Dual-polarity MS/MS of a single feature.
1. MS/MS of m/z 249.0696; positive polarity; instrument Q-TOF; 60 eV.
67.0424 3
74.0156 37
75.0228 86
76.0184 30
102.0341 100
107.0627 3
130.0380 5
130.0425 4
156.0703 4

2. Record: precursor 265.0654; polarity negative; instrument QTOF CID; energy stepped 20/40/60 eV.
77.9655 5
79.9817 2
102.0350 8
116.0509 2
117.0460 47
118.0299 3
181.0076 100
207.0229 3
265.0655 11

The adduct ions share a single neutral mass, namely 266.0729 from 249.0696 as [M+H-H2O]+, 266.0727 from 265.0654 as [M-H]-.
1. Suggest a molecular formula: C12H14N2O3S
2. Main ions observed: from the [M-H]- precursor, 207.0229 C9H7N2O2S-; 181.0076 C7H5N2O2S-; 102.0350 C7H4N-; 77.9655 NO2S-
3. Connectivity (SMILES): CC1(O)CC(NS(=O)(=O)c2cccc(C#N)c2)C1
4. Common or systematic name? 3-cyano-N-[(1r,3s)-3-hydroxy-3-methylcyclobutyl]benzene-1-sulfonamide
